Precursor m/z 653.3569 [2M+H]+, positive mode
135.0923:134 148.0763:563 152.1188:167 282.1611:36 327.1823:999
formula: C18H22N4O2
smiles: Cn1nc(CNC(=O)C2NCCOc3ccccc32)cc1C1CC1
instrument: Bruker timsTOF Pro 2
collision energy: 40 eV
ccs: 253.7
